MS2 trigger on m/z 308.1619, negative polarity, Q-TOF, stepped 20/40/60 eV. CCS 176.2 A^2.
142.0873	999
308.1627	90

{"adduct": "[M-H]-", "formula": "C15H23N3O4", "smiles": "CC1CC(C(=O)O)CN(C(=O)NC2CC(=O)N(C3CC3)C2)C1"}
